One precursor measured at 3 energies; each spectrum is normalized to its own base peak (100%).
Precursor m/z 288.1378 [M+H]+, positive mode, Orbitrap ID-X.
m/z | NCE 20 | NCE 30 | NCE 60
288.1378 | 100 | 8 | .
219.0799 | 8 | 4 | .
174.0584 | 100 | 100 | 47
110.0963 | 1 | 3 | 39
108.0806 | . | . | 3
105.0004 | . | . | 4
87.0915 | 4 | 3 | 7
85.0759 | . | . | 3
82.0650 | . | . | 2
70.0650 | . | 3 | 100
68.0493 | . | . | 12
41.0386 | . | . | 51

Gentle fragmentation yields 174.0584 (C7H12NO2S+) as the main ion, while stronger fragmentation makes 70.0650 (C4H8N+) the main ion.
Empirical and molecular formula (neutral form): C12H21N3O3S
Annotation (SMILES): O=C(C1CCCN1S(=O)(=O)C1CC1)N1CCNCC1
